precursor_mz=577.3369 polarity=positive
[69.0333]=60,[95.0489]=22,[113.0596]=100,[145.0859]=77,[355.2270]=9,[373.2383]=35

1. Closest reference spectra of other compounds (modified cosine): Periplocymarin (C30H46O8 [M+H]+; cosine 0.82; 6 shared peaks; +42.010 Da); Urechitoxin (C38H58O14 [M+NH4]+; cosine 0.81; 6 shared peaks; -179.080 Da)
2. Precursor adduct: [M+H]+
3. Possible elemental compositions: C32H48O9 (-0.4 ppm), C32H47F2N2O3P (+0.7 ppm), C28H48Cl2F2N6 (+1.8 ppm), C33H52O4S2 (-1.9 ppm), C27H52Cl2F2N2O4 (+4.2 ppm); 138 CHNOPSFCl formulas within 5 ppm
4. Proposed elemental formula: C32H48O9
5. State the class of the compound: Lipids and lipid-like molecules > Steroids and steroid derivatives > Steroid lactones
6. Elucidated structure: O(C)C1CC(OC2CCC3(C)C(CCC4C3CCC3(C)C(C5=CC(=O)OC5)C(OC(C)=O)CC43O)C2)OC(C)C1O
7. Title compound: Oleandrin
8. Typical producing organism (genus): Nerium
9. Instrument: Orbitrap ID-X
10. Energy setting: NCE 15
